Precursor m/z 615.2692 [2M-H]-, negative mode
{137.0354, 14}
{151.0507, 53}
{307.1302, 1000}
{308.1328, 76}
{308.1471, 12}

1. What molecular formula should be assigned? C15H20N2O5
2. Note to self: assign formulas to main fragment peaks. 307.1302 C15H19N2O5-; 151.0507 C7H7N2O2-
3. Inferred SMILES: n1cccc(OC)c1C(=O)NCC(C(=O)O)C1CCOCC1
4. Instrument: Bruker timsTOF Pro 2
5. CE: 40 eV
6. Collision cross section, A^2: 237.8
